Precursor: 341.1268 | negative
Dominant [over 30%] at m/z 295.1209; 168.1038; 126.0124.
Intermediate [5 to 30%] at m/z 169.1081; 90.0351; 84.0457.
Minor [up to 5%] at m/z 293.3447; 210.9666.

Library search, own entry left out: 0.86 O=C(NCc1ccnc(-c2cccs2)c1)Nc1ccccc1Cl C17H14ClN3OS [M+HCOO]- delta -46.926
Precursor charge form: [M+HCOO]-
Formula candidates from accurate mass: C15H21ClN2O2 (-1.9 ppm), C8H17F5N4O2 (+4.8 ppm), C12H22ClFN2O3 (-5.7 ppm); 30 CHNOPSFCl formulas within 10 ppm
Which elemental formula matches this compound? C15H21ClN2O2
Tentative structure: C(O)C(C)(C)NC(=O)C1CCN(c2ccccc2Cl)C1
MS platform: Bruker timsTOF Pro 2
Energy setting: stepped 20/40/60 eV
Collision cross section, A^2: 182.6
